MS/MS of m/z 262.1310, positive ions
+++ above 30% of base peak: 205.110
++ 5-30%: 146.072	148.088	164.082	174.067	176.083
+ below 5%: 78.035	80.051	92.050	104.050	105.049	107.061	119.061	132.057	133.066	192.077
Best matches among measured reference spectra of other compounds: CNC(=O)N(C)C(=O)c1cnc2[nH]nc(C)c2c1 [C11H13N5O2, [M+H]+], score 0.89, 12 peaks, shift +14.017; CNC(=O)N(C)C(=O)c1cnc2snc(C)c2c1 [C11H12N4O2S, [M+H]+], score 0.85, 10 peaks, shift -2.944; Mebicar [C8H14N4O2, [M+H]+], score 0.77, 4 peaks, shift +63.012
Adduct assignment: [M+H]+
Possible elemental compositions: C6H17F2N5O4 (-4.4 ppm), C12H15N5O2 (+4.4 ppm), C9H19N5O2S (-8.5 ppm), C7H15F4N5O (+9.4 ppm); 13 CHNOPSFCl formulas within 10 ppm
MolecularFormula: C12H15N5O2
Parent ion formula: C12H16N5O2+
Annotated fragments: 205.110 C10H13N4O+, 176.083 C9H10N3O+, 174.067 C9H8N3O+, 148.088 C8H10N3+, 146.072 C8H8N3+
Structure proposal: CNC(=O)N(C)C(=O)c1cnc2c(c1)c(C)nn2C
Instrument: Bruker timsTOF Pro 2
Energy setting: 20/40/60 eV combined
